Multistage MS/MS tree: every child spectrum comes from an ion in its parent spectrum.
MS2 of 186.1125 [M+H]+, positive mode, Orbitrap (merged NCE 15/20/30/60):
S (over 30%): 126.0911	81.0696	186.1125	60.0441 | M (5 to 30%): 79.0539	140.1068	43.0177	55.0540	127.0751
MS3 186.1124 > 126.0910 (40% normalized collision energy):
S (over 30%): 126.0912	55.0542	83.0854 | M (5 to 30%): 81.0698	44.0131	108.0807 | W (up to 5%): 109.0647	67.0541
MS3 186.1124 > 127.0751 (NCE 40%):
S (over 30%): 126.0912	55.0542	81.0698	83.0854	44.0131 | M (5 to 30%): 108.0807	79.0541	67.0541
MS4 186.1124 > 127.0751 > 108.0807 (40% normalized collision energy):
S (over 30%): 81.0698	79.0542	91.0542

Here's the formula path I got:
C9H16NO3+ -(C2H4O2)-> C7H12NO+
C9H16NO3+ -(C2H5NO)-> C7H11O2+
- Neutral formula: C9H15NO3
- Tentative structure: CC(=O)NC1CCC(C(=O)O)CC1
